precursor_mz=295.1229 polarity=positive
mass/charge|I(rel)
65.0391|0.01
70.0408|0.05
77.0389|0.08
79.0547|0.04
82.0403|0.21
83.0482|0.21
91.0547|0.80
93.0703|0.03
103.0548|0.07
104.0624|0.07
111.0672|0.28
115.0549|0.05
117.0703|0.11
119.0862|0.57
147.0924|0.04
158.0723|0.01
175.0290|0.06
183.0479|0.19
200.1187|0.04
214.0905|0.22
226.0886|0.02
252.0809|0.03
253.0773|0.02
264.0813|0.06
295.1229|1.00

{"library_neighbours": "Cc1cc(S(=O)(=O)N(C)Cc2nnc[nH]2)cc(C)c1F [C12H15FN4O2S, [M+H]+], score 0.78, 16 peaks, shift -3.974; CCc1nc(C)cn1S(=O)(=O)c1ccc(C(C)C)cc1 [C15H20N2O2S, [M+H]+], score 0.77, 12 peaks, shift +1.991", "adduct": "[M+H]+", "neutral_mass": "294.1150", "candidate_formulas": "C13H18N4O2S (+2.0 ppm), C12H20ClFN2O3 (+3.3 ppm), C12H23ClN2O2S (-4.3 ppm); 31 CHNOPSFCl formulas within 10 ppm", "formula": "C13H18N4O2S", "fragments": "119.0862 C9H11+, 111.0672 C4H7N4+, 91.0547 C7H7+", "smiles": "CC(C)c1cccc(S(=O)(=O)N(C)Cc2nnc[nH]2)c1", "instrument": "Bruker timsTOF Pro 2", "collision_energy": "20/40/60 eV combined", "ccs": "173.8"}
